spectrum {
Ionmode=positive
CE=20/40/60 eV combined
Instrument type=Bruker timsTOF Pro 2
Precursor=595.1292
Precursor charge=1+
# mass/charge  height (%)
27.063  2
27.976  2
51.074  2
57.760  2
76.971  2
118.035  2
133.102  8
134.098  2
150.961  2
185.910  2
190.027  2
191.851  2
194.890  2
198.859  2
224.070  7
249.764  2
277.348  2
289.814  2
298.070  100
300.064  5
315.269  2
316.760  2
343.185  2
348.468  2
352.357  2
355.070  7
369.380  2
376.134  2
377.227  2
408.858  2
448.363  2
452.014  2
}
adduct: [2M+H]+
neutral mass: 297.0606
formula: C12H15N3O2S2
precursor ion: C24H31N6O4S4+
smiles: CC(C)(C)c1ccc(S(=O)(=O)Nc2nncs2)cc1
